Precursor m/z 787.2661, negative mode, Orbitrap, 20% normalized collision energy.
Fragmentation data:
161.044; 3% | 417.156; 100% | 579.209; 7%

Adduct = [M+HCOO]-
Formula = C34H46O18
Fragments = 579.209 C28H35O13-, 417.156 C22H25O8-
Class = Lignan glycosides
Np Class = Shikimates and Phenylpropanoids > Lignans > Furofuranoid lignans
Smiles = COc1cc(C2OCC3C(c4cc(OC)c(OC5OC(CO)C(O)C(O)C5O)c(OC)c4)OCC23)cc(OC)c1OC1OC(CO)C(O)C(O)C1O
Name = Liriodendrin
